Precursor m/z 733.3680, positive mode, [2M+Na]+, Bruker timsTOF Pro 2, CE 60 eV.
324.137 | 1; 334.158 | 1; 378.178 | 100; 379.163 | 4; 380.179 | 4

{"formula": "C20H25N3O3"}
